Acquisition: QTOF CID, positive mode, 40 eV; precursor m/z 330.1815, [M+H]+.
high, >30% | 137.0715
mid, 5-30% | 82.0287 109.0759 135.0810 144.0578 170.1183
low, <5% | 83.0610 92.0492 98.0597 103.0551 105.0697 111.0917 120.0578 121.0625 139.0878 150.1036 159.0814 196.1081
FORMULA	C18H23N3O3
GROUPS	amide, alcohol, methoxy, benzene ring, pyrrolidine, pyrazole
SMILES	CCc1nn(C)cc1C(=O)N1CC(O)CC1c1cccc(OC)c1
